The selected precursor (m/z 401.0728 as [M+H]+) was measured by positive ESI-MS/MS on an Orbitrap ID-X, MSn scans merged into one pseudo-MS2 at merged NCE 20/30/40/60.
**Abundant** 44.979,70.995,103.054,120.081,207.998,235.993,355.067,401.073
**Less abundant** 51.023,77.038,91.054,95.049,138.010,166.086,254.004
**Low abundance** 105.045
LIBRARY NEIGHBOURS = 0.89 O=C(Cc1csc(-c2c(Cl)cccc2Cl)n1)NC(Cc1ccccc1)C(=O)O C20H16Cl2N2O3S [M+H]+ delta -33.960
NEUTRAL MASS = 400.0648
FORMULA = C20H17ClN2O3S
FRAGMENTS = 355.067 C19H16ClN2OS+; 235.993 C11H7ClNOS+; 207.998 C10H7ClNS+; 166.086 C9H12NO2+; 120.081 C8H10N+; 103.054 C8H7+; 91.054 C7H7+; 77.038 C6H5+
SMILES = O=C(Cc1csc(-c2ccc(Cl)cc2)n1)NC(Cc1ccccc1)C(=O)O
